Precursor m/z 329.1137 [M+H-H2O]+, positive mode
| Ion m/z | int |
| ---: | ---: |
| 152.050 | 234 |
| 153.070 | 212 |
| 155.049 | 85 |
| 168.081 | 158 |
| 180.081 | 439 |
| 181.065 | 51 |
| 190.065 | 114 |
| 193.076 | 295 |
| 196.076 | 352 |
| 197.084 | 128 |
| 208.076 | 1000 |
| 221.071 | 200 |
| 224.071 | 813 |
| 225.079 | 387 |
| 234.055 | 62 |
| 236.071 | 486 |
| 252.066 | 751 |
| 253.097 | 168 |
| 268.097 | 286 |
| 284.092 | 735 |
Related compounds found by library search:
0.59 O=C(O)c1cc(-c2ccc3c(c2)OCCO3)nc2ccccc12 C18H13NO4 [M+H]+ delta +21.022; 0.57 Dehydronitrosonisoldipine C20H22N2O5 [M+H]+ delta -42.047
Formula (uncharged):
C17H18N2O6
Double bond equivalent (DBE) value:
10
What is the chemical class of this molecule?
Organoheterocyclic compounds > Pyridines and derivatives > Hydropyridines
Anyone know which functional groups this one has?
ester; methoxy; nitro; benzene ring
Connectivity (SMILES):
COC(=O)C1=C(C)NC(C)=C(C(=O)OC)C1c1ccccc1[N+](=O)[O-]
Assigned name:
nifedipine
MS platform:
Orbitrap ID-X
Which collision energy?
NCE 60
